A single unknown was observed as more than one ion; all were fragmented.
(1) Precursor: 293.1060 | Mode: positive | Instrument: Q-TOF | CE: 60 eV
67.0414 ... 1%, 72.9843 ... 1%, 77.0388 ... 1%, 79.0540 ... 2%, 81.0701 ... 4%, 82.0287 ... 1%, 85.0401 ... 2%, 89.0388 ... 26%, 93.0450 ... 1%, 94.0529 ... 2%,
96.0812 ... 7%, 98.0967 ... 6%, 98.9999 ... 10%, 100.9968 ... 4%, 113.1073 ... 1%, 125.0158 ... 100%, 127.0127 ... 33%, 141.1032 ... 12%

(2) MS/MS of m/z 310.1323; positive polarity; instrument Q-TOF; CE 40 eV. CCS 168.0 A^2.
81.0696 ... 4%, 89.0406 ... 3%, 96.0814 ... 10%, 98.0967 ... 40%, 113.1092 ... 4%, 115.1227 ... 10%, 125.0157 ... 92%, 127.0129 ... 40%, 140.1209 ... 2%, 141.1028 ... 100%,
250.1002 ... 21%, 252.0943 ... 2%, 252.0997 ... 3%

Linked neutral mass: 309.1253 from 293.1060 as [M+H-NH3]+; 309.1250 from 310.1323 as [M+H]+
FORMULA: C15H20ClN3O2
FRAGMENTS: from the [M+H]+ precursor, 250.1002 C14H17ClNO+, 141.1028 C7H13N2O+, 125.0157 C7H6Cl+, 115.1227 C6H15N2+, 98.0967 C6H12N+
SMILES: NC(=O)NCC1CCCCN1C(=O)Cc1ccccc1Cl
NAME: ({1-[2-(2-chlorophenyl)acetyl]piperidin-2-yl}methyl)urea
